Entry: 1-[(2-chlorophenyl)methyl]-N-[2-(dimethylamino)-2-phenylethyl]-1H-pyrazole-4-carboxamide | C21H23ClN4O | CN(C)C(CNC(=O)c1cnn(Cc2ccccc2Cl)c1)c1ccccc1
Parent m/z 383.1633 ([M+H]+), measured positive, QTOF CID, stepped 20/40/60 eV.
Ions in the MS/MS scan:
Peak | m/z (Th) | rel. int. | label
:--- | :--- | :--- | :---
1 | 125.016 | 100 | C7H6Cl+
2 | 219.033 | 67 | C11H8ClN2O+
3 | 338.106 | 42 | C19H17ClN3O+
4 | 383.164 | 8 | C21H24ClN4O+
CCS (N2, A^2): 199.4
